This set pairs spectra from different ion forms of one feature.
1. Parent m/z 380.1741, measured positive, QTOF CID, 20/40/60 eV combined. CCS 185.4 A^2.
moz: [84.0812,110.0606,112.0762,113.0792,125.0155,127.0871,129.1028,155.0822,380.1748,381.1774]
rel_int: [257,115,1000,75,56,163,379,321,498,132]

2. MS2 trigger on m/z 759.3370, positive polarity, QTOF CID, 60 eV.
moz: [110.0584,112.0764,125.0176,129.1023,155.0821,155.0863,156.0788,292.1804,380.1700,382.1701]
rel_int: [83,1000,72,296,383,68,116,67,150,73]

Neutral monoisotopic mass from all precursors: 379.1668 from 380.1741 as [M+H]+, 379.1649 from 759.3370 as [2M+H]+.
formula: C19H26ClN3O3
fragments: from the [2M+H]+ precursor, 155.0863 C12H11+, 155.0821 C7H11N2O2+, 129.1023 C6H13N2O+, 112.0764 C6H10NO+, 110.0584 C6H8NO+
smiles: c1ccc(C2(CNC(=O)N3CCC(C(N)=O)CC3)CCOCC2)cc1Cl
name: N1-{[4-(3-chlorophenyl)oxan-4-yl]methyl}piperidine-1,4-dicarboxamide
